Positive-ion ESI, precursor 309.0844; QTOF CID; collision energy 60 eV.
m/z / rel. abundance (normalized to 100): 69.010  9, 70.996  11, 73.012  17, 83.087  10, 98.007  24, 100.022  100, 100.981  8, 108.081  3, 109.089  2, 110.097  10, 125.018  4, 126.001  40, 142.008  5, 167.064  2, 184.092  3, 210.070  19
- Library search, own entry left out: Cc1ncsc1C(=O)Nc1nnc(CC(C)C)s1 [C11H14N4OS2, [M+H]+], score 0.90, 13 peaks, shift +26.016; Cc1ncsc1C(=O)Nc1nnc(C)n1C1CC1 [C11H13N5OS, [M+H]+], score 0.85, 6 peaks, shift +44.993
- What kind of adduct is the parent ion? [M+H]+
- Molecular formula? C13H16N4OS2
- Substructures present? amide; thiazole
- Which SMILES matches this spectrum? n1csc(C(=O)Nc2nnc(CC3CCCC3)s2)c1C
- Assigned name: N-[5-(cyclopentylmethyl)-1,3,4-thiadiazol-2-yl]-4-methyl-1,3-thiazole-5-carboxamide
